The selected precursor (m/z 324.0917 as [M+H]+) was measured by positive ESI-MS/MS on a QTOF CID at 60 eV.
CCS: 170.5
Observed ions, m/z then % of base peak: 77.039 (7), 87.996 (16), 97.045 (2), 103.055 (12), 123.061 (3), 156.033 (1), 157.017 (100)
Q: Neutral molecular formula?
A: C15H15ClFN3O2
Q: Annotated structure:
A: Cc1c(Cl)c(C(=O)NC2COc3ccc(F)cc3C2)nn1C
Q: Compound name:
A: 4-chloro-N-(6-fluoro-3,4-dihydro-2H-1-benzopyran-3-yl)-1,5-dimethyl-1H-pyrazole-3-carboxamide
